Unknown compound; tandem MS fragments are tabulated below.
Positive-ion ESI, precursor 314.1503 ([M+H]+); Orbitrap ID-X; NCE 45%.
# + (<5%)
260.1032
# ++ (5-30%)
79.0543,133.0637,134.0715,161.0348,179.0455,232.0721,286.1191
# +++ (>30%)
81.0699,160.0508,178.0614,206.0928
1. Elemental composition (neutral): C17H19N3O3
2. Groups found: ester, amide, pyridine, pyrazole
3. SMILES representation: CCOC(=O)c1cnn2ccc(NC(=O)C3CC=CCC3)cc12
